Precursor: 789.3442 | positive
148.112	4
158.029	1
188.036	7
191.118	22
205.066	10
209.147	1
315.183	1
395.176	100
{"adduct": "[2M+H]+", "neutral_mass": "394.1675", "formula": "C18H26N4O4S", "precursor_ion": "C36H53N8O8S2+", "fragments": "191.118 C11H15N2O+; 188.036 C7H10NO3S+; 148.112 C10H14N+", "smiles": "CC(C)(C)c1ccncc1CNC(=O)N1CC2(C1)C(C(N)=O)CCS2(=O)=O", "instrument": "Bruker timsTOF Pro 2", "collision_energy": "60 eV", "ccs": "269.0"}
